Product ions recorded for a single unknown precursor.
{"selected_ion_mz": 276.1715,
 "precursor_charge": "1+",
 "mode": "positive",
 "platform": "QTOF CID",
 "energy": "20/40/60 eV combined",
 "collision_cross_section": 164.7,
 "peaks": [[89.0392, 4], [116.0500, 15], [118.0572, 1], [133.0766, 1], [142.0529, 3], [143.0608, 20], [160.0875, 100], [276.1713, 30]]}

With [M+H]+ as the ion type, we get M = 276.1715 - 1.0073 = 275.1642.
10 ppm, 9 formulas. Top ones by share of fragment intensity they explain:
C13H26NO3P -2.9 ppm, 3%
C15H21N3O2 +3.1 ppm, 96%
C8H18FN9O +8.7 ppm, 85%
The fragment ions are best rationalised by C15H21N3O2 (delta +3.1 ppm, RDBE 7).
Assigned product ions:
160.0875 C9H10N3+, loss of C6H12O2
143.0608 C9H7N2+, loss of C6H15NO2
Each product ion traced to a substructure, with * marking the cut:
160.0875 *Nc1ncnc2c(C)cccc12
143.0608 *c1ncnc2c(C)cccc12
So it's COCC(C)(CCO)Nc1ncnc2c(C)cccc12, which fits C15H21N3O2.
